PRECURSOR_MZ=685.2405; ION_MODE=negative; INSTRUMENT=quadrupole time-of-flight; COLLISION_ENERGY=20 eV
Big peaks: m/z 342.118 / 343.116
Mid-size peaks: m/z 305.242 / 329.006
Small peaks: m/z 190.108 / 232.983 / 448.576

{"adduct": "[2M-H]-", "formula": "C17H15F2N5O", "precursor_ion": "C34H29F4N10O2-", "rdbe": "12"}
